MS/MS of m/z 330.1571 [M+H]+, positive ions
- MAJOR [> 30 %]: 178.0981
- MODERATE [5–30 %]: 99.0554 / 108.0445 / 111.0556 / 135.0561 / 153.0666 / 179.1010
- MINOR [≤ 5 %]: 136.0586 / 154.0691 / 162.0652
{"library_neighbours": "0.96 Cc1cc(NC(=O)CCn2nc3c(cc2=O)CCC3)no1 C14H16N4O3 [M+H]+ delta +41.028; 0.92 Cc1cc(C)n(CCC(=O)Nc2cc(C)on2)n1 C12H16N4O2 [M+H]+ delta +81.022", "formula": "C16H19N5O3", "rdbe": "10", "smiles": "CCc1nn(CCC(=O)Nc2cc(C)on2)c(=O)c(C#N)c1CC", "name": "3-(5-cyano-3,4-diethyl-6-oxo-1,6-dihydropyridazin-1-yl)-N-(5-methyl-1,2-oxazol-3-yl)propanamide", "instrument": "Bruker timsTOF Pro 2", "collision_energy": "40 eV", "ccs": "181.2"}
